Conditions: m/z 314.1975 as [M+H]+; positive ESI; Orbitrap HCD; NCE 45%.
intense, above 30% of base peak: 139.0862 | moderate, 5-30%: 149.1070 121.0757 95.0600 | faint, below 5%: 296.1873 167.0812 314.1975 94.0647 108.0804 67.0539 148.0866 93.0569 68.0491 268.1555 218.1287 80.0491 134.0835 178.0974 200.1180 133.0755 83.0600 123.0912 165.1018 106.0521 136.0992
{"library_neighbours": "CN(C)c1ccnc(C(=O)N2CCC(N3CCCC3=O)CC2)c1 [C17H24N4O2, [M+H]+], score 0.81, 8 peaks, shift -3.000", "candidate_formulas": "C17H23N5O (-0.1 ppm), C9H27N7O3S (+2.0 ppm), C14H24FN5O2 (-3.8 ppm), C12H23F4N5 (+4.0 ppm), C16H27NO5 (+4.2 ppm); 9 CHNOPSFCl formulas within 5 ppm", "formula": "C17H23N5O", "rdbe": "9", "smiles": "CN(C)c1ccnc(C(=O)N2CCCCC2c2ccnn2C)c1"}
